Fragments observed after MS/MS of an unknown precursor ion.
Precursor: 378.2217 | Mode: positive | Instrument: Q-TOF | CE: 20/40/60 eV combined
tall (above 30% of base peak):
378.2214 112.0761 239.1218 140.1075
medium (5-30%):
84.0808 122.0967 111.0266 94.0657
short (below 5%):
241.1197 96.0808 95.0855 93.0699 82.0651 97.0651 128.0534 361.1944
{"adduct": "[M+H]+", "formula": "C20H31N3O2S", "smiles": "O=C(NCCc1cccs1)C1CCN(C(=O)CCC2CCNCC2)CC1"}
